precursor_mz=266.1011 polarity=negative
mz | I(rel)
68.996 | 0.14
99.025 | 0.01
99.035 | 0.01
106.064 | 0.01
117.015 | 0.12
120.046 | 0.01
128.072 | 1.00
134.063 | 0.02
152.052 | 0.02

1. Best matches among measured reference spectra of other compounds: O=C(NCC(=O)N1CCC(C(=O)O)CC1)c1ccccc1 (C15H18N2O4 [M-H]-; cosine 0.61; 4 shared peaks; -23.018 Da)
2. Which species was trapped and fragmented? [M-H]-
3. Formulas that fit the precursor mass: C11H16F3NO3 (+0.6 ppm), C9H13F4N5 (-8.7 ppm), C11H22ClNO2S (+9.0 ppm); 18 CHNOPSFCl formulas within 10 ppm
4. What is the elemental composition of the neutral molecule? C11H16F3NO3
5. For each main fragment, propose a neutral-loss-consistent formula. 128.072 C6H10NO2-; 68.996 CF3-
6. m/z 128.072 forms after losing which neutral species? C5H5F3O
7. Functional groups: carboxylic acid; amide; piperidine; trifluoromethyl
8. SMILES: CC(CC(=O)N1CCCCC1C(=O)O)C(F)(F)F
9. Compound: 1-(4,4,4-trifluoro-3-methylbutanoyl)piperidine-2-carboxylic acid
10. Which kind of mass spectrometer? Bruker timsTOF Pro 2
11. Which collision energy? 60 eV
12. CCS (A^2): 155.8
